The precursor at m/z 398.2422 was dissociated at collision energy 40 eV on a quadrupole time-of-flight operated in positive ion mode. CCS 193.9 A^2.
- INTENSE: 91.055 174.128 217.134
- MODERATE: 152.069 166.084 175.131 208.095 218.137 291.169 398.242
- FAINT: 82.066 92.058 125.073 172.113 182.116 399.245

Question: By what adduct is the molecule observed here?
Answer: [M+H]+
Question: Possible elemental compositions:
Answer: C21H30F3N3O (+2.1 ppm), C19H27N9O (+2.7 ppm), C18H37ClFN3OS (+4.9 ppm), C17H37FN3O2PS (+5.3 ppm), C17H37Cl2N5O (-6.5 ppm); 49 CHNOPSFCl formulas within 10 ppm
Question: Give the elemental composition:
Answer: C21H30F3N3O
Question: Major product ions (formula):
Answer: 217.134 C13H17N2O+; 208.095 C9H13F3NO+; 152.069 C6H9F3N+
Question: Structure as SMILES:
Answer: c1(CN2CCC(NC(=O)N3CCC(C(F)(F)F)C(C)(C)C3)CC2)ccccc1
